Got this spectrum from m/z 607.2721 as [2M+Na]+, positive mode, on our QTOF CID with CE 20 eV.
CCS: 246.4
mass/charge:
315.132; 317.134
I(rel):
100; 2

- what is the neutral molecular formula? C15H20N2O4
- Fragment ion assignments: 315.132 C15H20N2NaO4+
